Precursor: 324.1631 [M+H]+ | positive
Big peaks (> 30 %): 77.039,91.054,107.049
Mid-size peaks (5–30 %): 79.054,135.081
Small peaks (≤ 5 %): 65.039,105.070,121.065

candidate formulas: C15H19F2N5O (+0.2 ppm), C17H25NO3S (+1.0 ppm), C18H18FN5 (+3.7 ppm); 27 CHNOPSFCl formulas within 10 ppm
formula: C17H25NO3S
precursor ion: C17H26NO3S+
fragments: 107.049 C7H7O+; 91.054 C7H7+; 77.039 C6H5+
groups: amide, benzene ring
smiles: CCOc1cccc(CNC(=O)CS(=O)C2CCCCC2)c1
instrument: Bruker timsTOF Pro 2
collision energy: 60 eV
ccs: 175.2
